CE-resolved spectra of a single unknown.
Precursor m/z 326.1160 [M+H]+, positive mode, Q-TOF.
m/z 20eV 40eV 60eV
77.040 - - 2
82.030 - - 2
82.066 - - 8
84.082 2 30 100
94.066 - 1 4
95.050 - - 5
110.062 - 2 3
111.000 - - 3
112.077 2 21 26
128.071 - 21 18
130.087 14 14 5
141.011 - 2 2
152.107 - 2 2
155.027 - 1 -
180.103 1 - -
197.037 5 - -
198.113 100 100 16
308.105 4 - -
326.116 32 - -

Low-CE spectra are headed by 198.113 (C10H16NO3+); high-CE spectra are headed by 84.082 (C5H10N+).
1. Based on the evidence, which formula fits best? C16H20ClNO4
2. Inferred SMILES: O=C(O)C1CCCN(C(=O)CCCOc2ccccc2Cl)C1
